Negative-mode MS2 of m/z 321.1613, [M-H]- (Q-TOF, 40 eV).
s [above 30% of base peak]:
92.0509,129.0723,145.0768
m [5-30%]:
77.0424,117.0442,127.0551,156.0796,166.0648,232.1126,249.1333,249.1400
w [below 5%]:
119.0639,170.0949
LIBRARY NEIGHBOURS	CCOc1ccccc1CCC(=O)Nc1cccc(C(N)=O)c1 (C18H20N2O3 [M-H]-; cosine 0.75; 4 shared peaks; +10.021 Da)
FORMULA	C20H22N2O2
FRAGMENTS	249.1400 C17H17N2-, 232.1126 C17H14N-, 156.0796 C11H10N-, 145.0768 C9H9N2-, 129.0723 C10H9-, 127.0551 C10H7-, 117.0442 C7H5N2-, 92.0509 C6H6N-
SMILES	O=C(O)c1cccnc1CN1CC(c2ccccc2)C2(CCC2)C1
